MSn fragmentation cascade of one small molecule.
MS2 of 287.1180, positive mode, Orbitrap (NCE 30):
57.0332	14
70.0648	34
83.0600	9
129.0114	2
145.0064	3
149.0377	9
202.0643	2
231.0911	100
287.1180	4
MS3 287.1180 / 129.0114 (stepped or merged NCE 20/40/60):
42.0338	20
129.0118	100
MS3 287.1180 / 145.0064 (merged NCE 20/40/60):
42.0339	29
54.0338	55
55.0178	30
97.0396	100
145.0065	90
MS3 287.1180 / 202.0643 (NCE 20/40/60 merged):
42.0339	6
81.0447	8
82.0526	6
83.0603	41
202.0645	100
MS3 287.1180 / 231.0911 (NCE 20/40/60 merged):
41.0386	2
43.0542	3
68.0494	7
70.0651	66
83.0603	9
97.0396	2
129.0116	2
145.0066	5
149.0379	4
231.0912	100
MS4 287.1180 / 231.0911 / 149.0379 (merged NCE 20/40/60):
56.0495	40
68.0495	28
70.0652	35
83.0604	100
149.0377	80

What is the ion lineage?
C11H19N4O3S+, minus C7H14N2O2 gives C4H5N2OS+
C11H19N4O3S+, minus C7H14N2O gives C4H5N2O2S+
C11H19N4O3S+, minus C4H7NO gives C7H12N3O2S+
C11H19N4O3S+, minus C3H4O gives C8H15N4O2S+, minus C4H6N2 gives C4H9N2O2S+
- Ion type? [M+H]+
- Assigned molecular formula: C11H18N4O3S
- What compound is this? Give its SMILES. CCC(=O)N1CCC(NS(=O)(=O)c2ccnn2C)C1
